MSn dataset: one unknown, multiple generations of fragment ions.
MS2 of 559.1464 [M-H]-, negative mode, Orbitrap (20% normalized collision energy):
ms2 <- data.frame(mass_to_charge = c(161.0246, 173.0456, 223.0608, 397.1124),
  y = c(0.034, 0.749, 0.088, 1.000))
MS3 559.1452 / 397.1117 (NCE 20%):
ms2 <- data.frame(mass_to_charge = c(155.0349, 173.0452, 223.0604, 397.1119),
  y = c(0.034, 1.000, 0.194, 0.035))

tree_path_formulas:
C27H27O13-, minus C9H6O3 gives C18H21O10-
FORMULA: C27H28O13
CLASS: Organic oxygen compounds > Organooxygen compounds > Alcohols and polyols
SMILES: COc1cc(C=CC(=O)OC2C(O)CC(O)(C(=O)O)CC2OC(=O)C=Cc2ccc(O)c(O)c2)cc(OC)c1O
NAME: 5-O-caffeoyl-4-O-sinapoylquinic acid
MAIN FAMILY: Rubiaceae
